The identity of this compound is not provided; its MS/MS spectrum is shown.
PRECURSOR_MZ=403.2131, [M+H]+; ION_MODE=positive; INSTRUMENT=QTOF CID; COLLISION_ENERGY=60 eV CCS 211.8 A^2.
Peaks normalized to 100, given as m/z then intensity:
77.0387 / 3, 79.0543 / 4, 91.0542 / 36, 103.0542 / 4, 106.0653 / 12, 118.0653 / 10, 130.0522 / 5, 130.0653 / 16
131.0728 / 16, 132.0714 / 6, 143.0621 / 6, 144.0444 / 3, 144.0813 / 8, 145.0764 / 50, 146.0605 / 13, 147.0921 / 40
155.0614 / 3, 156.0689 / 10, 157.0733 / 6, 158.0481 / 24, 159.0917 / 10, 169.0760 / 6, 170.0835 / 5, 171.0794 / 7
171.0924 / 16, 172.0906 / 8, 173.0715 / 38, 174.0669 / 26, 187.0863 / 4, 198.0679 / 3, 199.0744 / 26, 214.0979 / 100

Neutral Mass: 402.2056
Precursor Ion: C24H27N4O2+
Fragments: 214.0979 C12H12N3O+, 173.0715 C10H9N2O+, 147.0921 C9H11N2+, 145.0764 C9H9N2+, 91.0542 C7H7+
Diagnostic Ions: 91.0542 = benzyl/tropylium
Formula: C24H26N4O2
Rdbe: 14
Groups: amide, benzene ring, pyrazole
Smiles: c1ccccc1C(NC(=O)C(=O)Nc1cc(C)nn1-c1ccc(C)cc1)C1CCC1
Name: N'-[cyclobutyl(phenyl)methyl]-N-[3-methyl-1-(4-methylphenyl)-1H-pyrazol-5-yl]ethanediamide
